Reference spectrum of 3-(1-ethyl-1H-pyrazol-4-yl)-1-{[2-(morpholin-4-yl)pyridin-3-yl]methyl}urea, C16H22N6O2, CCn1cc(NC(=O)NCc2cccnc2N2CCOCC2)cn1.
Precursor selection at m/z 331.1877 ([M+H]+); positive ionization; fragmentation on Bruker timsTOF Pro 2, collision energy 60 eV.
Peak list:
- s over 30%: 92.0495 [C6H6N+]; 121.0761 [C7H9N2+]; 133.0767 [C8H9N2+]; 149.0714 [C8H9N2O+]
- m 5 to 30%: 65.0383; 78.0332 [C5H4N+]; 85.0518; 94.0656 [C6H8N+]; 110.0348 [C4H4N3O+]; 120.0813; 138.0662 [C6H8N3O+]; 147.0916 [C9H11N2+]; 149.1079 [C9H13N2+]; 159.0936 [C10H11N2+]; 177.1033 [C10H13N2O+]
- w up to 5%: 119.0605 [C7H7N2+]
CCS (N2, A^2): 180.8
